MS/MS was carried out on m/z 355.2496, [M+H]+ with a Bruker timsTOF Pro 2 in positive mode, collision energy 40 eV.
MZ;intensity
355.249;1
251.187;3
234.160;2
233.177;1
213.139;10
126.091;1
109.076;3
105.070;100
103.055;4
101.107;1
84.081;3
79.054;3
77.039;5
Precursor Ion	C21H31N4O+
Diagnostic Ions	77.039 = phenyl
Formula	C21H30N4O
Groups	amide; primary amine; benzene ring; pyrrolidine; pyrazole
Smiles	Cc1ccc(Cn2nc(C)c(CCC(=O)N3CCCC3CN)c2C)cc1
